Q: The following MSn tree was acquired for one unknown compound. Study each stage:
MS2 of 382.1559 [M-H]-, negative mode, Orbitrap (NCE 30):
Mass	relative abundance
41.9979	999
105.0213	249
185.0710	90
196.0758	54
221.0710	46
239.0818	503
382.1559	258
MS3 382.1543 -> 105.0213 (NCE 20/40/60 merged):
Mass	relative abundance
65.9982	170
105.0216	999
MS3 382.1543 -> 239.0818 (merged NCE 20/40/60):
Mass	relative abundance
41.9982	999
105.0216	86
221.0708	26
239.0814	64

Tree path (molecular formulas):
C24H20N3O2- -(C18H17N2O)-> C6H3NO-
C24H20N3O2- -(C10H9N)-> C14H11N2O2-
Q: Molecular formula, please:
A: C24H21N3O2
Q: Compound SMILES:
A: O=C(NCCc1c[nH]c2ccccc12)c1cc2occc2n1Cc1ccccc1
